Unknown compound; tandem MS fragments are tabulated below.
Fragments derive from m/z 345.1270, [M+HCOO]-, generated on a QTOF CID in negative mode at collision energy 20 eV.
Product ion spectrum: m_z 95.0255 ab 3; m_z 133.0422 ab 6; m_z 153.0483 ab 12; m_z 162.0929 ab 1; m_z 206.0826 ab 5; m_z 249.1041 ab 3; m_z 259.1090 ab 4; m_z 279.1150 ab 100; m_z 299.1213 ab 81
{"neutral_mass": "300.1285", "precursor_ion": "C15H19F2N2O5-", "fragments": "299.1213 C14H17F2N2O3-, 279.1150 C14H16FN2O3-, 153.0483 C4H7F2N2O2-", "neutral_losses": "CH2O2 (formic acid from the adduct) to 299.1213", "formula": "C14H18F2N2O3", "rdbe": "6", "groups": "alcohol, urea, benzene ring", "smiles": "O=C(NCC1CCOc2ccccc21)NCC(F)(F)CO", "name": "3-(2,2-difluoro-3-hydroxypropyl)-1-[(3,4-dihydro-2H-1-benzopyran-4-yl)methyl]urea"}
